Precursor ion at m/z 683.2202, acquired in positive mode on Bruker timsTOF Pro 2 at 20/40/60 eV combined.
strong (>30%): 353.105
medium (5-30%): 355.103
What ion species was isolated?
[2M+Na]+
Elemental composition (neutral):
C16H18N4O2S
What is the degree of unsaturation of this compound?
10
